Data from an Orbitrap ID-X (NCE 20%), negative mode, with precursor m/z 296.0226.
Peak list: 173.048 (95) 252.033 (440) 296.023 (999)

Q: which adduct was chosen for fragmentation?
[M-H]-
Neutral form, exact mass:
297.0307
Write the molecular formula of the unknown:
C12H11NO6S
Deduced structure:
o1ccc(S(=O)(=O)Nc2cc(OC)ccc2C(=O)O)c1
Name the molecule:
2-(furan-3-sulfonamido)-4-methoxybenzoic acid
